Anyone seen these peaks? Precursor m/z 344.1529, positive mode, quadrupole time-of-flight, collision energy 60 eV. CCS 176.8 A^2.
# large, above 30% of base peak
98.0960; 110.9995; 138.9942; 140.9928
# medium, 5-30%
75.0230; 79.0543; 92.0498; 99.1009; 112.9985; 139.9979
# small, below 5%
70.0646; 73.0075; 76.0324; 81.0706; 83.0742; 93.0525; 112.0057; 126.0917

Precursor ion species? [M+H]+
What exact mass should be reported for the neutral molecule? 343.1451
Best-matching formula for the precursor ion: C19H23ClN3O+
Peak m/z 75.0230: C6H3+
Loss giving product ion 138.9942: C12H19N3
Which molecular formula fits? C19H22ClN3O
Deduced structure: C1CNCCCC1N(Cc1ccccn1)C(=O)c1ccccc1Cl
